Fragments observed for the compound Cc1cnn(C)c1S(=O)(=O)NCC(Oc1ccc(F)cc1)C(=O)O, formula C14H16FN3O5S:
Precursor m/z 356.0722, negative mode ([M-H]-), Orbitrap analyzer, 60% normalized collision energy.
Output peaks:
strong	174.0335 77.9650
medium	79.9807
weak	63.9620 111.0247 110.0719 95.0610 95.0484
